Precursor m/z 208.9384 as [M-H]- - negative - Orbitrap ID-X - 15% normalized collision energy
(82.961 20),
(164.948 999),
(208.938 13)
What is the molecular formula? C5H3FO4S2. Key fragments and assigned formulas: 164.948 C4H2FO2S2-. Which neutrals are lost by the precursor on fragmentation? CO2 (carbon dioxide) to 164.948. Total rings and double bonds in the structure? 4. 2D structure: O=C(O)c1cc(S(=O)(=O)F)cs1. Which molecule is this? 4-(fluorosulfonyl)thiophene-2-carboxylic acid.
